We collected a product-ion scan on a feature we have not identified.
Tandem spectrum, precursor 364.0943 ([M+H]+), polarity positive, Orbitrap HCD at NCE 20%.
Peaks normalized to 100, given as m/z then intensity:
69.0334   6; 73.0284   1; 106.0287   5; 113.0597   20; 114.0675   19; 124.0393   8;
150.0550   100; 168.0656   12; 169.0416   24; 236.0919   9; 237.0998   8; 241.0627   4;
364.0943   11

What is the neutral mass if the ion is [M+H]+? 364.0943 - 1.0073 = 363.0870 Da.
56 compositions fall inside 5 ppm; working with C18H18ClNO5 (-0.9 ppm; RDBE 10).
Interpretation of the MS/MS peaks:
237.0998 C12H15NO4+, loss of C6H4ClO
236.0919 C12H14NO4+, loss of C6H5ClO
169.0416 C9H10ClO+, loss of C9H9NO4
168.0656 C8H10NO3+, loss of C10H9ClO2
150.0550 C8H8NO2+, loss of C10H11ClO3
114.0675 C6H10O2+, loss of C12H9ClNO3
113.0597 C6H9O2+, loss of C12H10ClNO3
Fragment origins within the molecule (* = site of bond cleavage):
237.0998 *C(C)(C)C(=O)OCCOC(=O)c1cccnc1
236.0919 *C(C)(C)C(=O)OCCOC(=O)c1cccnc1
169.0416 *C(C)(C)Oc1ccc(Cl)cc1
168.0656 *OCCOC(=O)c1cccnc1
Assigned: Etofibrate / C18H18ClNO5 / CC(C)(Oc1ccc(Cl)cc1)C(=O)OCCOC(=O)c1cccnc1
What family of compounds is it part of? Benzenoids > Benzene and substituted derivatives > Phenoxyacetic acid derivatives
